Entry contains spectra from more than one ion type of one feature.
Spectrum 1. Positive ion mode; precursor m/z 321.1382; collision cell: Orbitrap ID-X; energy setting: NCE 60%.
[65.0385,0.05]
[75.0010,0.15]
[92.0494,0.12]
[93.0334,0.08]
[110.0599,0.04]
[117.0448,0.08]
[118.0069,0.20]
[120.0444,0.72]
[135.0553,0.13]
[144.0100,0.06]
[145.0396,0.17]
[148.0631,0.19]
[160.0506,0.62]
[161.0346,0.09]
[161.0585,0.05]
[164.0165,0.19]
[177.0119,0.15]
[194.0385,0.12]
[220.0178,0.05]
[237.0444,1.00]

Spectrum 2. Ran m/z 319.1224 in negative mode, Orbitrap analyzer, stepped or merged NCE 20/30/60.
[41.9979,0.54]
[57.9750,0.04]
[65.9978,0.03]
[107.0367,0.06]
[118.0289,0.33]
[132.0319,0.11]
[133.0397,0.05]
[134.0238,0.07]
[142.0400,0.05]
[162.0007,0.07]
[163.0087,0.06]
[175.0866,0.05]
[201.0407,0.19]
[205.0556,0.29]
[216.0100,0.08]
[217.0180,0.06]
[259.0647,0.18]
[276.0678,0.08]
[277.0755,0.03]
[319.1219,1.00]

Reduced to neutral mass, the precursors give 320.1309 from 321.1382 as [M+H]+; 320.1297 from 319.1224 as [M-H]-.
Neutral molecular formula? C15H20N4O2S
Assign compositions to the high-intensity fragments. from the [M-H]- precursor, 276.0678 C12H12N4O2S-; 259.0647 C12H11N4OS-; 217.0180 C9H5N4OS-; 201.0407 C9H5N4O2-; 41.9979 CNO-
Output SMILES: CCCSc1n[nH]c(=O)nc1Nc1ccccc1OC(C)C
